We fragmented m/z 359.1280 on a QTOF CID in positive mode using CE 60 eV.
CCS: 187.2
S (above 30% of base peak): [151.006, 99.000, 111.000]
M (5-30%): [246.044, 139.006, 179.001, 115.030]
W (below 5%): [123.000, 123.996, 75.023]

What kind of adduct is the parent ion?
[M+H]+
What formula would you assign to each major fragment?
246.044 C12H9ClN3O+; 111.000 C6H4Cl+
How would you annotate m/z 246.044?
C12H9ClN3O+
Single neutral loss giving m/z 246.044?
C6H11NO
State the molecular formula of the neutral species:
C18H19ClN4O2
What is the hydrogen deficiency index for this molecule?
11
What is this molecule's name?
5-[1-(2-chlorophenyl)-5-cyclopropyl-1H-1,2,4-triazole-3-carbonyl]-5-azaspiro[2.4]heptan-7-ol
What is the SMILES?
O=C(c1nc(C2CC2)n(-c2ccccc2Cl)n1)N1CC(O)C2(CC2)C1
